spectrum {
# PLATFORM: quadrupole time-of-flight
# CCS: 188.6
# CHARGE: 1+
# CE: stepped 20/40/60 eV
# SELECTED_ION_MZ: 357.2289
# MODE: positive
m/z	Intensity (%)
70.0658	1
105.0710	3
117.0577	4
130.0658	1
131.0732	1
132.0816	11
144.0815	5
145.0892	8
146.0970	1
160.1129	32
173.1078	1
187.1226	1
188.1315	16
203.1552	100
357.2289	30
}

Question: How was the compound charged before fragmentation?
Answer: [M+H]+
Question: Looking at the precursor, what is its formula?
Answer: C20H29N4O2+
Question: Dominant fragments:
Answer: 203.1552 C13H19N2+; 188.1315 C12H16N2+; 160.1129 C11H14N+; 145.0892 C10H11N+; 132.0816 C9H10N+
Question: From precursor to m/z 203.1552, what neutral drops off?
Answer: C7H10N2O2
Question: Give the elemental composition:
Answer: C20H28N4O2
Question: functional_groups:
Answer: tertiary amine; aniline nitrogen; benzene ring; piperazine
Question: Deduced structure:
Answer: Cc1cccc(C)c1N1CCN(Cc2nnc(C3CCCOC3)o2)CC1
